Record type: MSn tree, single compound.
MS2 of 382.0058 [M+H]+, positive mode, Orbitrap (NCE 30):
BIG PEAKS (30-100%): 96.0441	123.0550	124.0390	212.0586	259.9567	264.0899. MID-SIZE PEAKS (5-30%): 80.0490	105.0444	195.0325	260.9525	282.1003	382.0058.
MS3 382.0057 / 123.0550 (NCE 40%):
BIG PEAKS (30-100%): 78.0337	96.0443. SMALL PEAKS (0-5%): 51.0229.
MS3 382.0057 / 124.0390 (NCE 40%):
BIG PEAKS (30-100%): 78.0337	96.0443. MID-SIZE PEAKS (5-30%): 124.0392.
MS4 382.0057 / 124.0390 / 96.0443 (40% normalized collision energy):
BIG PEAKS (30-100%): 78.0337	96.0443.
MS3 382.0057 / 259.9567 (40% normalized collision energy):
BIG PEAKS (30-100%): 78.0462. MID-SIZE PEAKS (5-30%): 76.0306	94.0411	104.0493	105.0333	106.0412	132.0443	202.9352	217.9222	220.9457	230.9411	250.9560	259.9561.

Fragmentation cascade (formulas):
C14H13IN3O2+, minus C8H6INO gives C6H7N2O+
C14H13IN3O2+, minus C6H6N2O gives C8H7INO+
1. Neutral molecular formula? C14H12IN3O2
2. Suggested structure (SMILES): COc1ccc(C=NNC(=O)c2ccccn2)cc1I
